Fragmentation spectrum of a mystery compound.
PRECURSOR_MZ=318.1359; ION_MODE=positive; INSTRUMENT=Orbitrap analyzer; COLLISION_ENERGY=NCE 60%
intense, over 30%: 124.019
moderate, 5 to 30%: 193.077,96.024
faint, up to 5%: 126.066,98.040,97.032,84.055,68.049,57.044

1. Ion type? [M+H]+
2. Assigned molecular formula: C15H16FN5O2
3. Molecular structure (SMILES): CC(=O)Nc1cnn(C2CCN(C(=O)c3ccncc3F)C2)c1
